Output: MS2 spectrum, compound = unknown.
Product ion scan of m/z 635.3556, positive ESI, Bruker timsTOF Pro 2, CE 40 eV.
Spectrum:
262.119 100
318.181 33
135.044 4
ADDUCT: [2M+H]+
FORMULA: C17H23N3O3
SMILES: CCCc1nnc(NCc2ccc(C(=O)OC(C)(C)C)cc2)o1
NAME: tert-butyl 4-{[(5-propyl-1,3,4-oxadiazol-2-yl)amino]methyl}benzoate
